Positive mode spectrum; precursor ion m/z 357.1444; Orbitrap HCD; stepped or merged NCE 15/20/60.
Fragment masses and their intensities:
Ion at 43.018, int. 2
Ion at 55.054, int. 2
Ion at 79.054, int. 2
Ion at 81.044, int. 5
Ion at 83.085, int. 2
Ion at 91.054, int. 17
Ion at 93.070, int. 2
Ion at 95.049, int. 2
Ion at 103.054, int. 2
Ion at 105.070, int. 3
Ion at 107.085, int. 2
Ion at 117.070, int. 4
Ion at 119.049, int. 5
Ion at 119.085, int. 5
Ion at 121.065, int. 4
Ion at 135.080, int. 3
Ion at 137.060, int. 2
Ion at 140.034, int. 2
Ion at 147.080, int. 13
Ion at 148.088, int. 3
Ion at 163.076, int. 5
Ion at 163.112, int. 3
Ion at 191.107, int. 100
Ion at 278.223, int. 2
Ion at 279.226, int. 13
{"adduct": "[M+H]+", "formula": "C19H20N2O5", "smiles": "CCOc1cc2c(cc1CNC(=O)c1cccc(C(=O)O)n1)OC(C)C2"}
